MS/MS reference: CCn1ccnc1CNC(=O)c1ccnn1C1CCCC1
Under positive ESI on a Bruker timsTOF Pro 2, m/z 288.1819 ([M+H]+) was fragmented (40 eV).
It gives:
163.0870	4	C9H11N2O+
109.0764	100	C6H9N2+
97.0766	4	C5H9N2+
95.0245	65	C4H3N2O+
81.0452	23	C4H5N2+
